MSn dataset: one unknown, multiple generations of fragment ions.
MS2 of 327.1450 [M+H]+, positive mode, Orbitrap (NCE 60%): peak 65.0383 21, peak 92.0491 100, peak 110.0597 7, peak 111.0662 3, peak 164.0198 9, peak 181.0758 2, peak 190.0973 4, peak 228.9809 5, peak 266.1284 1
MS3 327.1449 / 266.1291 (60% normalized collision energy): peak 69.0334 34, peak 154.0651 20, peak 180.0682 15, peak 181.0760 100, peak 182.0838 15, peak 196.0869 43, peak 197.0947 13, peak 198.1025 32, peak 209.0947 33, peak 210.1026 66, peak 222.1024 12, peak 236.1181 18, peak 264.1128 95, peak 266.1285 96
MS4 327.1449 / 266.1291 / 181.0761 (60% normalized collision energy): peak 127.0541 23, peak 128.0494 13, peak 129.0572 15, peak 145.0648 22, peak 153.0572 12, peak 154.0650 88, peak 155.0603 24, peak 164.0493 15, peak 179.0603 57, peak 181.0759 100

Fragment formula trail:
C17H19N4O3+, minus CH3NO2 gives C16H16N3O+
Question: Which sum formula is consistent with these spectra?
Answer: C17H18N4O3
Question: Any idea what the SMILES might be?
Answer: O=C(NCc1ccnc(N2CCCC2=O)c1)OCc1cccnc1
